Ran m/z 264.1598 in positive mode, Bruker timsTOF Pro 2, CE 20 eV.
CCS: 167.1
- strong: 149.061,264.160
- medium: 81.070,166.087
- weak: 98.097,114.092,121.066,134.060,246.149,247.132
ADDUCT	[M+H]+
NEUTRAL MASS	263.1521
FORMULA	C15H21NO3
FRAGMENTS	166.087 C9H12NO2+, 149.061 C9H9O2+, 81.070 C6H9+
SMILES	C(=O)(OC)c1ccc(CNC2CCCC2CO)cc1
